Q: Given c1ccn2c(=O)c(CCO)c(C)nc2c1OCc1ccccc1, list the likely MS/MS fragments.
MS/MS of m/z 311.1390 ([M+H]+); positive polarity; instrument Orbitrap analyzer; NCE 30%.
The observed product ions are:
91.0542: 100 / 135.0553: 7 / 137.0346: 4 / 175.0867: 3 / 176.0946: 6 / 219.0765: 3 / 225.1024: 15 / 311.1393: 3
